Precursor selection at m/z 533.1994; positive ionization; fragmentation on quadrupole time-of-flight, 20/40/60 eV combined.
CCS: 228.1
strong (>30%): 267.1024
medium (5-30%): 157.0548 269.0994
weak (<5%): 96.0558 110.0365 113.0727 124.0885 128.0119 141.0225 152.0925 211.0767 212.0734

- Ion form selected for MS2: [2M+H]+
- Monoisotopic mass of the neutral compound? 266.0950
- Which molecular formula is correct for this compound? C10H14N6OS
- Fragmentation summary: 267.1024 C10H15N6OS+; 211.0767 C7H11N6S+; 157.0548 C5H9N4S+
- Connectivity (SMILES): CCc1nc(CSc2nnc(N)n2C2CC2)no1
